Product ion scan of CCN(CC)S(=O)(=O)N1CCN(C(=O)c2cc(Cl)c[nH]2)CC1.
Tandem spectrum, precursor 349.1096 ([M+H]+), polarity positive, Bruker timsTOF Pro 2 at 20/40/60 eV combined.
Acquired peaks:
222.1277 1.000 <C8H20N3O2S+>; 149.0383 0.487; 74.0963 0.203 <C4H12N+>; 85.0759 0.179 <C4H9N2+>; 127.9899 0.159 <C5H3ClNO+>; 83.0604 0.085 <C4H7N2+>; 99.9953 0.052 <C4H3ClN+>; 100.0759 0.037 <C5H10NO+>; 84.0680 0.027 <C4H8N2+>; 248.1077 0.025 <C9H18N3O3S+>
CCS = 174.1
